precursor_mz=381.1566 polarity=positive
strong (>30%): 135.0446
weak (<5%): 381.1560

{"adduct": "[M+H]+", "formula": "C20H20N4O4", "precursor_ion": "C20H21N4O4+", "fragments": "135.0446 C8H7O2+", "diagnostic_ions": "135.0446 = methylenedioxybenzyl or methoxybenzoyl", "smiles": "CCN(Cc1ccc2c(c1)OCO2)C(=O)CCc1nc(-c2ccccn2)no1", "instrument": "Bruker timsTOF Pro 2", "collision_energy": "20 eV", "ccs": "184.8"}
